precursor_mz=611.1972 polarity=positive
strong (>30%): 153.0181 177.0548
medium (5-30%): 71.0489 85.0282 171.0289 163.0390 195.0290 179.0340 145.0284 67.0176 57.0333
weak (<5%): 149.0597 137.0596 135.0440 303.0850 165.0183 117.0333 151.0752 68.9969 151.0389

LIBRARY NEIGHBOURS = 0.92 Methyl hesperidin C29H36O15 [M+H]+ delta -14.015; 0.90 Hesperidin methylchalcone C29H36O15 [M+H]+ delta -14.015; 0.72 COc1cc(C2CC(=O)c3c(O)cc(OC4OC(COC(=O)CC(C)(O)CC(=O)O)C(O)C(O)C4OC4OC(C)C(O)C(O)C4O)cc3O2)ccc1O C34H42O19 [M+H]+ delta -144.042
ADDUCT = [M+H]+
FORMULA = C28H34O15
NP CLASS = Shikimates and Phenylpropanoids / Flavonoids
SMILES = C1(O)C(CO)OC(Oc2cc(O)c3c(c2)OC(c2ccc(OC)c(O)c2)CC3=O)C(OC2OC(C)C(O)C(O)C2O)C1O
NAME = Neohesperidin
MAIN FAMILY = Rutaceae
INSTRUMENT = Orbitrap ID-X
COLLISION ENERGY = NCE 60%
